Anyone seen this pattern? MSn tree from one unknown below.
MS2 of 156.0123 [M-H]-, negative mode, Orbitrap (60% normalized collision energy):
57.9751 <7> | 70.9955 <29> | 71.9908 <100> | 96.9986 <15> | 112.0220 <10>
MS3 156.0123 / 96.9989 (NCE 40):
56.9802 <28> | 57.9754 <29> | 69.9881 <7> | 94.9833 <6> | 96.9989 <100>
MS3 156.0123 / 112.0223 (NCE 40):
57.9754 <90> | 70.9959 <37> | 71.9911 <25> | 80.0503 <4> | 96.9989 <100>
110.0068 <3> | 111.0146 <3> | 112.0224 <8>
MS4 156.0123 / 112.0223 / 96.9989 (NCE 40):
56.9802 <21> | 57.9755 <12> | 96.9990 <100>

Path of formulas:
C6H6NO2S-, minus C2H3O2 gives C4H3NS-
C6H6NO2S-, minus CO2 gives C5H6NS-, minus CH3 gives C4H3NS-
Question: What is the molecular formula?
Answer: C6H7NO2S
Question: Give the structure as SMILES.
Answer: Cc1nsc(C)c1C(=O)O
